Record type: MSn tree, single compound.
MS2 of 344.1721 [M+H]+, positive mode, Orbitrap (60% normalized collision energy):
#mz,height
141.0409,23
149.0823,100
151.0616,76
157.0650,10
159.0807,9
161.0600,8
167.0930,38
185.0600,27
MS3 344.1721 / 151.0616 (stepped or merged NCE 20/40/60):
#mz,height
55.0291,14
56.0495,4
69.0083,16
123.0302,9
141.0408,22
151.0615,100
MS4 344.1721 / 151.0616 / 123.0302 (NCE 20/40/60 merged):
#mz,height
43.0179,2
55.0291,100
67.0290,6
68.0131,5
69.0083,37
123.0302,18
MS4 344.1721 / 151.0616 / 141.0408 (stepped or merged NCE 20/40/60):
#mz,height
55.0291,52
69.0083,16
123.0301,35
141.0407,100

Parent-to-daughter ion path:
C17H22N5O3+, minus C11H15NO2 gives C6H7N4O+, minus C2H4 gives C4H3N4O+
{"formula": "C17H21N5O3", "name": "2-(3-Hydroxypropyl)-7-(4-methoxyphenyl)-5-methyl-4,7-dihydro-[1,2,4]triazolo[1,5-a]pyrimidine-6-carboxamide", "smiles": "COc1ccc(C2C(C(N)=O)=C(C)Nc3nc(CCCO)nn32)cc1"}
